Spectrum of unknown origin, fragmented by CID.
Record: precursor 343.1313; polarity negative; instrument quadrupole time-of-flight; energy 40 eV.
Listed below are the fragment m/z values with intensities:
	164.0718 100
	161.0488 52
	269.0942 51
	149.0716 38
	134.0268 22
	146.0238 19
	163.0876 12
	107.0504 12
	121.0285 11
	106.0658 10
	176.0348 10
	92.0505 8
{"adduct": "[M-H]-", "formula": "C18H20N2O5", "groups": "carboxylic acid, amide, methoxy, benzene ring, pyridine", "smiles": "COc1ccc(CN(C)C(=O)c2ccc(C(=O)O)c(C)n2)c(OC)c1"}
